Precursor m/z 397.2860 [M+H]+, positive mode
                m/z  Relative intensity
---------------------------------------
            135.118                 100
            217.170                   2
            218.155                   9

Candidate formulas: C24H41ClO2 (-2.0 ppm), C25H36N2O2 (+2.6 ppm), C20H34F2N6 (-6.5 ppm); 34 CHNOPSFCl formulas within 10 ppm
Neutral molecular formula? C25H36N2O2
Proposed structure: Cc1cccc(C(C)C)c1NC(=O)CCCNC(=O)C12CC3CC(CC(C3)C1)C2
Which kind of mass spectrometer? Bruker timsTOF Pro 2
Which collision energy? 40 eV
CCS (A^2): 208.5
